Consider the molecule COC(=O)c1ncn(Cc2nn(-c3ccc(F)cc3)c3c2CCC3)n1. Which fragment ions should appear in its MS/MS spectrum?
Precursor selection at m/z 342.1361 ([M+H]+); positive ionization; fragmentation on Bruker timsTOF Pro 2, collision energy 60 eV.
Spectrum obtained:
STRONG [>30%]	95.029 122.040 135.048 146.045 148.056 174.071 215.098
MEDIUM [5-30%]	67.054 147.057 160.056 173.056 186.071 187.070 188.086 199.068 200.075
CCS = 187.7
